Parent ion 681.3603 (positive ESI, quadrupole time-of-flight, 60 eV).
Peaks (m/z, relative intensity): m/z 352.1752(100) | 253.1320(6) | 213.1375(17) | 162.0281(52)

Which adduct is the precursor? [2M+Na]+
Elemental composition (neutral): C17H23N5O2
Annotate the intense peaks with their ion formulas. 352.1752 C17H23N5NaO2+, 213.1375 C14H17N2+, 162.0281 C5H5N3NaO2+
Double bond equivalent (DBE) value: 9
Predicted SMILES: Cn1cnn(CC(=O)N(CC2CCCCC2)c2ccccn2)c1=O
